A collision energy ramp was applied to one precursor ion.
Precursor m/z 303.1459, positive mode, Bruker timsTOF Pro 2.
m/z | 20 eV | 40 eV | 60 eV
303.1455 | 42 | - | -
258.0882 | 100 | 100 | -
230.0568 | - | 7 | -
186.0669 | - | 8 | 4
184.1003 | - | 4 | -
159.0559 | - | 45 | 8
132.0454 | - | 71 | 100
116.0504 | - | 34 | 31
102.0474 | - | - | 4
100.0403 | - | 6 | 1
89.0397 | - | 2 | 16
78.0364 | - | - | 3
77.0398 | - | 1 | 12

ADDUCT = [M+H]+
FRAGMENTS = 258.0882 C13H12N3O3+, 159.0559 C9H7N2O+, 116.0504 C8H6N+, 89.0397 C7H5+, 77.0398 C6H5+
FORMULA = C15H18N4O3
SMILES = CN(C)Cc1ccc(-c2noc(C3CCOC(=O)N3)n2)cc1
